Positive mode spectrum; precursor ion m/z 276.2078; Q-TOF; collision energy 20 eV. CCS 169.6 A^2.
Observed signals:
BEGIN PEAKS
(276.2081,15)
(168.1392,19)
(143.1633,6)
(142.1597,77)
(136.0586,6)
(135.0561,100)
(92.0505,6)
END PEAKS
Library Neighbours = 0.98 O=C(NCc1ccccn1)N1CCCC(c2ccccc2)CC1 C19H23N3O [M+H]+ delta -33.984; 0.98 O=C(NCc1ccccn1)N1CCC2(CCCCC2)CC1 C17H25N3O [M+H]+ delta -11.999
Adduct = [M+H]+
Formula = C16H25N3O
Name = 2-(2,2-dimethylpropyl)-N-[(pyridin-2-yl)methyl]pyrrolidine-1-carboxamide
Smiles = CC(C)(C)CC1CCCN1C(=O)NCc1ccccn1
